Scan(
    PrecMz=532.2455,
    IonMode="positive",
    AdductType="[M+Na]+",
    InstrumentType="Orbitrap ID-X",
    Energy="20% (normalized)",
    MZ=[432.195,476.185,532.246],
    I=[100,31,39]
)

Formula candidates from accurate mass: C21H41ClF4N3O2P (+0.3 ppm), C25H39N3O6S (+0.6 ppm), C25H39F4NO3S (-4.7 ppm); 103 CHNOPSFCl formulas within 5 ppm
Predicted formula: C25H39N3O6S
Assigned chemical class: Amino acids, peptides, and analogues
What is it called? Boc-Met-Leu-Phe-OH
Please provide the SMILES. CSCCC(NC(=O)OC(C)(C)C)C(=O)NC(CC(C)C)C(=O)NC(Cc1ccccc1)C(=O)O
